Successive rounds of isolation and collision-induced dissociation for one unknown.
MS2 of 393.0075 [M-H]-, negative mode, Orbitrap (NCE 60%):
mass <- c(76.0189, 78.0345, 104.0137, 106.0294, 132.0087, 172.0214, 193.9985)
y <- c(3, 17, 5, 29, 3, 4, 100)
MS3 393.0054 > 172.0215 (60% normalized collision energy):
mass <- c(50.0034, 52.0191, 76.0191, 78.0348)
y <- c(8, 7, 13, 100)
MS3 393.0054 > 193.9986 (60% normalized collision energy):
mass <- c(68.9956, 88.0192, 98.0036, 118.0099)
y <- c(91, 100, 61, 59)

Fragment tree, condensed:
C15H7ClF5N2O3- -(C8H3ClF3NO)-> C7H4F2NO2-
C15H7ClF5N2O3- -(C8H3F2NO3)-> C7H4ClF3N-
{"formula": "C15H8ClF5N2O3", "smiles": "C(=O)(Nc1ccc2c(c1)OC(F)(F)O2)Nc1ccc(Cl)c(C(F)(F)F)c1"}
